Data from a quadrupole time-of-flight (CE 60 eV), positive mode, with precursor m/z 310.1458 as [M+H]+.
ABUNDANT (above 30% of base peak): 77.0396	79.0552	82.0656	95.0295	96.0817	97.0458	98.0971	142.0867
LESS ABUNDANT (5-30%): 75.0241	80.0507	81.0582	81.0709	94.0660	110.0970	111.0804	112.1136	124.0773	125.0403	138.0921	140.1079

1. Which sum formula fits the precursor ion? C16H21FNO4+
2. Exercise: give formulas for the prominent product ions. 142.0867 C7H12NO2+, 98.0971 C6H12N+, 96.0817 C6H10N+, 95.0295 C6H4F+, 82.0656 C5H8N+
3. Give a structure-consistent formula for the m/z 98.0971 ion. C6H12N+
4. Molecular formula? C16H20FNO4
5. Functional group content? carboxylic acid, amide, benzene ring, aryl fluoride
6. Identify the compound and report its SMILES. O=C(O)CC1CCCN(C(=O)COc2ccccc2F)CC1
